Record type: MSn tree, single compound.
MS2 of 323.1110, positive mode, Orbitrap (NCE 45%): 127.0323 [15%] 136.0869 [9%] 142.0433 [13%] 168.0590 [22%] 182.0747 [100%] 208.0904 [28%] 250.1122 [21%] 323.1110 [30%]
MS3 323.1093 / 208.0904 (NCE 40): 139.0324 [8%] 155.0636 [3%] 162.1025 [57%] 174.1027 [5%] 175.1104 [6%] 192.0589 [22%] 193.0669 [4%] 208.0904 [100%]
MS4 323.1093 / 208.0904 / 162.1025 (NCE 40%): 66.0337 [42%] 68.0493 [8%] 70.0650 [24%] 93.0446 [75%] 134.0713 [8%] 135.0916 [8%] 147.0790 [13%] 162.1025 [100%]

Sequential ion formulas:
C13H19N6S2+, minus C3H5N3S gives C10H14N3S+, minus CH2S gives C9H12N3+
1. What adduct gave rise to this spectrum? [M+H]+
2. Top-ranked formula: C13H18N6S2
3. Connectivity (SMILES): CSc1nc(C)cc(N2CCN(c3nc(C)ns3)CC2)n1
